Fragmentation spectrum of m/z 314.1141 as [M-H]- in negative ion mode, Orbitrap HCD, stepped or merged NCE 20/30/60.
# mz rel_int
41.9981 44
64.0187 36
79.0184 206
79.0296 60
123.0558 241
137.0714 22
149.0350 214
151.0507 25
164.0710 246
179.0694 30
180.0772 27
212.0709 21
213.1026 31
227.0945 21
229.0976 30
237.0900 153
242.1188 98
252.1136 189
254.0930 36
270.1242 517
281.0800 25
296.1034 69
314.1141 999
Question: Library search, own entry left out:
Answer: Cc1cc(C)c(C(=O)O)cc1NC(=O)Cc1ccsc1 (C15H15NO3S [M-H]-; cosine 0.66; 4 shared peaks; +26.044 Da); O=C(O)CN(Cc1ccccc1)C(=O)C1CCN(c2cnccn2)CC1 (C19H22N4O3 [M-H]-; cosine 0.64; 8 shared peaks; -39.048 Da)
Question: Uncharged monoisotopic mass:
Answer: 315.1219
Question: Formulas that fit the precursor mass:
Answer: C11H18ClN7O2 (+1.0 ppm), C16H17N3O4 (-1.7 ppm), C9H17N9O2S (-3.9 ppm), C10H23Cl2N5O2 (-4.8 ppm); 21 CHNOPSFCl formulas within 5 ppm
Question: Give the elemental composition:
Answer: C16H17N3O4
Question: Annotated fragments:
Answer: 270.1242 C15H16N3O2-, 164.0710 C9H10NO2-, 123.0558 C6H7N2O-
Question: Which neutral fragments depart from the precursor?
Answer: CO2 (carbon dioxide) to 270.1242
Question: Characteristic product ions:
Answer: 41.9981 = cyanate
Question: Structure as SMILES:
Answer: Cc1n[nH]c(=O)c(C(=O)N(C)Cc2ccc(C(=O)O)cc2)c1C
